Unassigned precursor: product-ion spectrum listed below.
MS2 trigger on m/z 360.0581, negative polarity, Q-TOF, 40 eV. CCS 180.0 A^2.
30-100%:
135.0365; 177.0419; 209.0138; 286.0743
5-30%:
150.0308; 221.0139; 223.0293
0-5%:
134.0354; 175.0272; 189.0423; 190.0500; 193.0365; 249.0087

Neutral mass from [M-H]-: 360.0581 + 1.0073 = 361.0654 Da.
Taking C15H12FN5O3S from the 121 candidates at 10 ppm (+2.5 ppm error, RDBE 12).
Candidate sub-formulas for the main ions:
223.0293 C8H7N4O2S-, loss of C7H4FNO
221.0139 C8H5N4O2S-, loss of C7H6FNO
209.0138 C7H5N4O2S-, loss of C8H6FNO
177.0419 C7H5N4O2-, loss of C8H6FNOS
Possible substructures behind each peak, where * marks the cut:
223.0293 *CSc1nc2nc(O)c(C)nc2c(=O)[nH]1
221.0139 *CSc1nc2nc(O)c(C)nc2c(=O)[nH]1
209.0138 *Sc1nc2nc(O)c(C)nc2c(=O)[nH]1
177.0419 *c1nc2nc(O)c(C)nc2c(=O)[nH]1
All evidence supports C15H12FN5O3S with the connectivity Oc1nc2nc(SCC(=O)Nc3ccc(F)cc3)[nH]c(=O)c2nc1C.
